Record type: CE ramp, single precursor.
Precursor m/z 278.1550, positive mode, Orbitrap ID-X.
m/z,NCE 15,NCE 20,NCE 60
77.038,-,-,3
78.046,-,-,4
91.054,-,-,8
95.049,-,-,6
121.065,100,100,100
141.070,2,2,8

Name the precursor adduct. [M+H]+
Give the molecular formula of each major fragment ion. 121.065 C8H9O+
Elemental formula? C19H19NO
Q: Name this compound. N-(4-Methoxybenzyl)-1-(naphthalen-1-yl)methanamine
Give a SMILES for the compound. c1cccc2cccc(CNCc3ccc(OC)cc3)c12
